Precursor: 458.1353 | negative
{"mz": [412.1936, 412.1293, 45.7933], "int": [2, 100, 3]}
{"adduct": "[M+HCOO]-", "formula": "C19H20ClN7O2", "precursor_ion": "C20H21ClN7O4-", "neutral_losses": "CH2O2 (formic acid from the adduct) to 412.1293", "groups": "amide, methoxy, benzene ring, piperidine, pyrimidine, aryl chloride", "smiles": "COc1ccc(Cl)cc1NC(=O)C1CCCN(c2cc(-n3cncn3)ncn2)C1", "instrument": "Orbitrap ID-X", "collision_energy": "NCE 15%"}
